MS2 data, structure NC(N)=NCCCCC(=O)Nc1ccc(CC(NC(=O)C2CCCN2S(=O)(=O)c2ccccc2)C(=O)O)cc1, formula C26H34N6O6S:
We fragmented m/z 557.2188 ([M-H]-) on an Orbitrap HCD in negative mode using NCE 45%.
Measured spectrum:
big peaks, above 30% of base peak: 141.001 [C6H5O2S-]. mid-size peaks, 5-30%: 63.962 [O2S-] 118.066 [C8H8N-] 162.056 [C9H8NO2-] 182.027 [C8H8NO2S-] 205.134 [C12H17N2O-] 230.129 329.197. small peaks, below 5%: 64.970 [HO2S-] 156.012 [C6H6NO2S-] 189.103 [C11H13N2O-] 217.134 [C13H17N2O-] 232.145 [C13H18N3O-] 261.123 308.175 471.205.
